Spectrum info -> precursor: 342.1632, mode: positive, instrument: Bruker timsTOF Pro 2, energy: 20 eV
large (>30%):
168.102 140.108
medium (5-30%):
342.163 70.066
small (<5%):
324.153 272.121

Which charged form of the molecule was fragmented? [M+H]+
Monoisotopic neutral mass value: 341.1551
Precursor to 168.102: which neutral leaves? C7H8F2N2O
Neutral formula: C16H21F2N3O3
Connectivity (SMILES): CCCC(=O)N1CCCC1C(=O)Nc1cccc(OCC(F)F)n1
